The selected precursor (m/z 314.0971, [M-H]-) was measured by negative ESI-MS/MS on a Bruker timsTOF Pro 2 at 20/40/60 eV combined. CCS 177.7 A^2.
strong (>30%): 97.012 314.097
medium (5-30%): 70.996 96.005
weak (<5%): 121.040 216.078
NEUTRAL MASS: 315.1041
FORMULA: C16H17N3O2S
FRAGMENTS: 216.078 C11H10N3O2-, 97.012 C5H5S-, 96.005 C5H4S-
SMILES: c1(C)ccsc1C(=O)NC1CCN(C(=O)c2ccccn2)C1
